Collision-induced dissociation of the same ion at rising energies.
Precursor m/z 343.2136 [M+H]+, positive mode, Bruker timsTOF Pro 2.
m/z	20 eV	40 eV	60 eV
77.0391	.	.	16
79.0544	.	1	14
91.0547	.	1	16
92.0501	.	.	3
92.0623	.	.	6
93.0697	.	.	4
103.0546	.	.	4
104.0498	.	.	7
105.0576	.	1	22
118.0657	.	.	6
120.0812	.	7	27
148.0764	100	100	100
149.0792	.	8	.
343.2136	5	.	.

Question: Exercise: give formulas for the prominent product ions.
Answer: 148.0764 C9H10NO+, 120.0812 C8H10N+, 105.0576 C7H7N+, 91.0547 C7H7+, 79.0544 C6H7+, 77.0391 C6H5+
Question: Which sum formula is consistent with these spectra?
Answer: C19H26N4O2
Question: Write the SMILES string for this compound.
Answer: Cc1cc(CN2CCCN(C(=O)c3ccc(N(C)C)cc3)CC2)no1
